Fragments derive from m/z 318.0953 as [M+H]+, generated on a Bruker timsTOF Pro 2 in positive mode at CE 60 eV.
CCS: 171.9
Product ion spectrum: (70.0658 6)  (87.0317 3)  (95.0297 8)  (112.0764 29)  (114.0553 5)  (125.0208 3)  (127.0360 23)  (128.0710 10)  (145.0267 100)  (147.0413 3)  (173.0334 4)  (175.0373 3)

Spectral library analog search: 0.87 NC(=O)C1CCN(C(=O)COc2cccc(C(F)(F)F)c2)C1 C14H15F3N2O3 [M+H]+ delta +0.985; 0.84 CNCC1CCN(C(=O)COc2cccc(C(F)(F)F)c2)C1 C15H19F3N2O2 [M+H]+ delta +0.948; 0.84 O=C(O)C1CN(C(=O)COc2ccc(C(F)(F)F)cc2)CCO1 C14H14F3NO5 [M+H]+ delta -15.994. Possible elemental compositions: C9H20NO9P (+1.4 ppm), C14H14F3NO4 (+1.7 ppm), C11H19Cl2F2N3O (+2.2 ppm), C11H14F2N5O2P (+8.5 ppm), C9H21ClFN5S2 (-9.7 ppm); 60 CHNOPSFCl formulas within 10 ppm. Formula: C14H14F3NO4. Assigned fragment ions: 145.0267 C7H4F3+, 128.0710 C6H10NO2+, 114.0553 C5H8NO2+, 112.0764 C6H10NO+, 70.0658 C4H8N+. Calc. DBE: 7. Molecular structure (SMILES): O=C(O)C1CCN(C(=O)COc2cccc(C(F)(F)F)c2)C1.
